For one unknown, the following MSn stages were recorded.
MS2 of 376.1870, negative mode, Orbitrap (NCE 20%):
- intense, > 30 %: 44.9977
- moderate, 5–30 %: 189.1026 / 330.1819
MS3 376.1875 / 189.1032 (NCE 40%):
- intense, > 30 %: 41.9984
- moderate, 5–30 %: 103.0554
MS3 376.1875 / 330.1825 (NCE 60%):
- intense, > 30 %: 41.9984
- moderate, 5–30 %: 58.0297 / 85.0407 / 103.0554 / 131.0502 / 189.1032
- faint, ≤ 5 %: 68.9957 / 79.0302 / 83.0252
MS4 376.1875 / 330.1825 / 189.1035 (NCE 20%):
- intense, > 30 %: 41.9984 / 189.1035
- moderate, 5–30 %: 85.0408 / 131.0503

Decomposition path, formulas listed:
C19H26N3O5-, minus C8H13NO4 gives C11H13N2O-
C19H26N3O5-, minus CH2O2 gives C18H24N3O3-, minus C7H11NO2 gives C11H13N2O-
{"adduct": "[M+HCOO]-", "formula": "C18H25N3O3", "smiles": "O=C1CC(c2ccccc2)N(C(=O)NC2CCC(O)CC2)CCN1"}
